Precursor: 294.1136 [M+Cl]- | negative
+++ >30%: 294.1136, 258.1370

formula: C13H17N5O
fragments: 258.1370 C13H16N5O-
smiles: CC1NCCCC1NC(=O)c1cnc2nccn2c1
instrument: Orbitrap ID-X
collision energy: 15% (normalized)
